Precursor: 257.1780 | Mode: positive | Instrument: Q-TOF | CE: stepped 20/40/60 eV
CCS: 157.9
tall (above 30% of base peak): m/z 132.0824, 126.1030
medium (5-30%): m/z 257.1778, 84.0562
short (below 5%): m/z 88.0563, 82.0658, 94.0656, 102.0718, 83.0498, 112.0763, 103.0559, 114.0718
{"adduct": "[M+H]+", "neutral_mass": "256.1699", "precursor_ion": "C12H22FN4O+", "fragments": "132.0824 C6H11FNO+, 126.1030 C6H12N3+, 84.0562 C3H6N3+", "formula": "C12H21FN4O", "rdbe": "4", "groups": "alcohol; tertiary amine; pyrrolidine", "smiles": "OCC1CC(F)CN1Cc1nnc(C)n1CCC"}
